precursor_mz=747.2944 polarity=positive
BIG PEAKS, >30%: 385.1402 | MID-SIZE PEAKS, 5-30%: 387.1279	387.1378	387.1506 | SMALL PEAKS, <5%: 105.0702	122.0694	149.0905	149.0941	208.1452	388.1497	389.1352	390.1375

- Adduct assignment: [2M+Na]+
- Which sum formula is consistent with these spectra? C18H23ClN4O2
- MS2 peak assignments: 385.1402 C18H23ClN4NaO2+
- What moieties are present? amide; urea; benzene ring; indole; piperazine; aryl chloride
- What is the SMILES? CCN(CC)C(=O)N1CCN(C(=O)c2cc3cc(Cl)ccc3[nH]2)CC1
- Compound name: 4-(5-chloro-1H-indole-2-carbonyl)-N,N-diethylpiperazine-1-carboxamide
- Instrument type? Bruker timsTOF Pro 2
- Energy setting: 60 eV
- CCS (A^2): 268.6
